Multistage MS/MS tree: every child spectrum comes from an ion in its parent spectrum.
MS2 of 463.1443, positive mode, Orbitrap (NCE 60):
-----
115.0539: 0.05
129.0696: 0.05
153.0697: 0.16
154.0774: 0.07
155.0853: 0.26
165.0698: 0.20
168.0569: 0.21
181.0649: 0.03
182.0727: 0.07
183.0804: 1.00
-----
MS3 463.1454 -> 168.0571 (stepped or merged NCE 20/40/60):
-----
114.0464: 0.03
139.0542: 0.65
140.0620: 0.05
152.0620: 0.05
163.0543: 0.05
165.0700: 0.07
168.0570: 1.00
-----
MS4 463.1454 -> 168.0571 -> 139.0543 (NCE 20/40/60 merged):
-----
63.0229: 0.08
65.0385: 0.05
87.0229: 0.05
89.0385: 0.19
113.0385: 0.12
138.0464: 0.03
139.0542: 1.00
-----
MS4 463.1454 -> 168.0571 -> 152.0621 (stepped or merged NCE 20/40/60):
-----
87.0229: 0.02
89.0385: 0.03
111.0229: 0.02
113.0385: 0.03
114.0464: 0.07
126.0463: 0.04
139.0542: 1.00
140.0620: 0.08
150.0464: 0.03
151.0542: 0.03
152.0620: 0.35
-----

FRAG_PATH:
C21H21F6N2O3+ -(C9H13F6N2O2)-> C12H8O+ -(CHO)-> C11H7+
C21H21F6N2O3+ -(C9H13F6N2O2)-> C12H8O+ -(O)-> C12H8+
Question: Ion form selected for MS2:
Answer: [M+H]+
Question: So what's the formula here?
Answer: C21H20F6N2O3
Question: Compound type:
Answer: Benzenoids > Benzene and substituted derivatives > Diphenylethers
Question: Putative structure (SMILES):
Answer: O=C(OC(C(F)(F)F)C(F)(F)F)N1CCN(Cc2cccc(Oc3ccccc3)c2)CC1
